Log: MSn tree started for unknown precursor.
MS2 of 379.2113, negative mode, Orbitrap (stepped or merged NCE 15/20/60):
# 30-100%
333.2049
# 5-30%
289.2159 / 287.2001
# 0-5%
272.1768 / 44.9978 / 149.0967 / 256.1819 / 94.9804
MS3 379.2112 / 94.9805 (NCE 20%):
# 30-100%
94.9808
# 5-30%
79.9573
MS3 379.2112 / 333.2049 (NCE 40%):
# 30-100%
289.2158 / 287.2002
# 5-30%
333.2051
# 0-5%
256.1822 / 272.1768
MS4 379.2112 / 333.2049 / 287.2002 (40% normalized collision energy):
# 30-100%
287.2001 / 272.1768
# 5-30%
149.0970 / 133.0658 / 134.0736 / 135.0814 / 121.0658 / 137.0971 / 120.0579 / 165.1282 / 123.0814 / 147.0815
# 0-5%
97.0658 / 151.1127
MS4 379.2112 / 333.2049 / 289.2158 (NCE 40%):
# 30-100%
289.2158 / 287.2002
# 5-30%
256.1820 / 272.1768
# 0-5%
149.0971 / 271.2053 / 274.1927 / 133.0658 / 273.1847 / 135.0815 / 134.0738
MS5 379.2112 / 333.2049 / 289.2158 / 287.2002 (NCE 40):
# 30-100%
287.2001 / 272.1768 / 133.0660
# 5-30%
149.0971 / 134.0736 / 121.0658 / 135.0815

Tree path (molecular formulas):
C21H31O6-, minus CH2O2 gives C20H29O4-, minus CH2O2 gives C19H27O2-
C21H31O6-, minus CH2O2 gives C20H29O4-, minus CO2 gives C19H29O2-, minus H2 gives C19H27O2-
- Which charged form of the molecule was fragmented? [M+HCOO]-
- What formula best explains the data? C20H30O4
- Compound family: Organoheterocyclic compounds > Naphthofurans
- Tentative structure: C12(C)C(O)CCC(C)(C)C1CCC1C(C)C3=CC(=O)OC3(O)CC12
